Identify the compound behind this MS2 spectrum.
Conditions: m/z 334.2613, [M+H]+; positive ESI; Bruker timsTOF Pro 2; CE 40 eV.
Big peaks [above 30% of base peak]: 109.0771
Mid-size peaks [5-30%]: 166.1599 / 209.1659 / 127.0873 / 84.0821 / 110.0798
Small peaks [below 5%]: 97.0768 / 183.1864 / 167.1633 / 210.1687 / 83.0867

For [M+H]+ the neutral molecule weighs 334.2613 - 1.0073 = 333.2540.
7 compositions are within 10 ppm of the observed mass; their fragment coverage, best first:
C18H31N5O +3.5 ppm, 94%
C15H32FN5O2 +0.1 ppm, 32%
C16H36N3O2P -1.5 ppm, 32%
We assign C18H31N5O, which fits the MS/MS peaks best (+3.5 ppm; RDBE = 6).
What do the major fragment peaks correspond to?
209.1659 C12H21N2O+, loss of C6H11N3
183.1864 C11H23N2+, loss of C7H9N3O
166.1599 C11H20N+, loss of C7H12N4O
127.0873 C6H11N2O+, loss of C12H21N3
109.0771 C6H9N2+, loss of C12H23N3O
97.0768 C5H9N2+, loss of C13H23N3O
84.0821 C5H10N+, loss of C13H22N4O
Everything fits 1-[(1-cyclohexylpyrrolidin-2-yl)methyl]-3-[(1,5-dimethyl-1H-pyrazol-4-yl)methyl]urea, C18H31N5O, SMILES Cc1c(CNC(=O)NCC2CCCN2C2CCCCC2)cnn1C.
